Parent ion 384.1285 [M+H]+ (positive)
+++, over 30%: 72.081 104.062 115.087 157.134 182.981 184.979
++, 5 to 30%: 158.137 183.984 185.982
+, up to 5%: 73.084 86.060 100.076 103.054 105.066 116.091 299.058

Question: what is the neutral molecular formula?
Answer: C17H26BrN3O2
Question: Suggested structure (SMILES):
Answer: CCN(CC(=O)NC(C)C)CC(=O)NC(C)c1ccc(Br)cc1
Question: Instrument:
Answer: Bruker timsTOF Pro 2
Question: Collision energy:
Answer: 40 eV
Question: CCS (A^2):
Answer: 191.3
